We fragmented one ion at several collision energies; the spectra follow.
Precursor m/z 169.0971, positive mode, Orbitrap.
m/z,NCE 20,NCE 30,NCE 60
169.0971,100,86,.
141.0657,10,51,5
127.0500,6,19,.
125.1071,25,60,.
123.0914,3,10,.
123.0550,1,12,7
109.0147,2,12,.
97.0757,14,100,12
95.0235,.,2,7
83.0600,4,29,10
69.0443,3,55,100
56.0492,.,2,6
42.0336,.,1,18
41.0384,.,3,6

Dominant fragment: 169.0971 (C8H13N2O2+) at low energy, 69.0443 (C3H5N2+) at high energy.
1. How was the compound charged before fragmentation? [M+H]+
2. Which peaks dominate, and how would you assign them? 141.0657 C6H9N2O2+, 127.0500 C5H7N2O2+, 125.1071 C7H13N2+, 123.0550 C6H7N2O+, 97.0757 C5H9N2+, 83.0600 C4H7N2+, 69.0443 C3H5N2+
3. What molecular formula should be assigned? C8H12N2O2
4. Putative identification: 1,5-diethyl-1H-pyrazole-4-carboxylic acid
5. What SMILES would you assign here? c1nn(CC)c(CC)c1C(=O)O
